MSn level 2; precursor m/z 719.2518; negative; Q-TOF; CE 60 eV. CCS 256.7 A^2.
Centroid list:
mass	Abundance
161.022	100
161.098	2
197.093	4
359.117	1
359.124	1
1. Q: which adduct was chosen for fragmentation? [2M-H]-
2. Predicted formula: C16H19F3N2O4
3. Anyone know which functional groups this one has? carboxylic acid, amide, tertiary amine, benzene ring, pyrrolidine, trifluoromethyl
4. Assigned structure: O=C(CN1CCCC1C(=O)O)NCCOc1ccc(C(F)(F)F)cc1
5. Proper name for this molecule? (2R)-1-[({2-[4-(trifluoromethyl)phenoxy]ethyl}carbamoyl)methyl]pyrrolidine-2-carboxylic acid
